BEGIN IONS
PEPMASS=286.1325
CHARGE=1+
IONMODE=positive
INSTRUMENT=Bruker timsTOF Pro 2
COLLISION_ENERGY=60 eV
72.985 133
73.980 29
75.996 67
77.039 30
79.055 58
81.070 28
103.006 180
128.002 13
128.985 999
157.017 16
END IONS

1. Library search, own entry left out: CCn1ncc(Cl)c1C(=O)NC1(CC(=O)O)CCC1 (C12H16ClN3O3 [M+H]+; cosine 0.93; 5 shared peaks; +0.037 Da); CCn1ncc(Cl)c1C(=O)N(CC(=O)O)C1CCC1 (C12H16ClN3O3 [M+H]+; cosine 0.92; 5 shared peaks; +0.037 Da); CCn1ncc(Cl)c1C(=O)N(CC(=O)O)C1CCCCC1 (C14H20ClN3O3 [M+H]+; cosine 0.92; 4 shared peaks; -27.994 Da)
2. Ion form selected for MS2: [M+H]+
3. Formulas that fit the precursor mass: C11H19N5O2S (-2.5 ppm), C13H20ClN3O2 (+2.9 ppm), C12H25Cl2NO2 (-3.5 ppm); 23 CHNOPSFCl formulas within 10 ppm
4. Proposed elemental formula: C13H20ClN3O2
5. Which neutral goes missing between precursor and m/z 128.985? C9H19NO
6. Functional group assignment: amide, methoxy, pyrazole, aryl chloride
7. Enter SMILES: CCn1ncc(Cl)c1C(=O)NC1(CCOC)CCC1
